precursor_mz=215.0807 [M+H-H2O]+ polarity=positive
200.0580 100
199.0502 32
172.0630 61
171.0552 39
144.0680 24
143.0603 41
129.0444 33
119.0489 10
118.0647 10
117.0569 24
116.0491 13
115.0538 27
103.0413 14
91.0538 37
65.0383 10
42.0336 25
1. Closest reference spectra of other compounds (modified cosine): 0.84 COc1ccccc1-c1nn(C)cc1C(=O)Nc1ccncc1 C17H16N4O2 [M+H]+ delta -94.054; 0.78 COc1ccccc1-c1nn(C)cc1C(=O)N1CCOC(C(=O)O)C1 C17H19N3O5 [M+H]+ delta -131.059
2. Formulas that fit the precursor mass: C9H16ClF3O (-0.8 ppm), C6H13N6O2P (+1.0 ppm), C10H14F2N2S (-2.5 ppm), C12H12N2O3 (-3.5 ppm), C12H15ClF2 (+4.1 ppm); 8 CHNOPSFCl formulas within 5 ppm
3. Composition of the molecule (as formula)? C12H12N2O3
4. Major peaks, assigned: 200.0580 C11H8N2O2+, 172.0630 C10H8N2O+, 171.0552 C10H7N2O+, 143.0603 C9H7N2+, 91.0538 C7H7+
5. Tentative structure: COc1ccccc1-c1nn(C)cc1C(=O)O
6. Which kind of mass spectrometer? Orbitrap ID-X
7. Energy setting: NCE 60
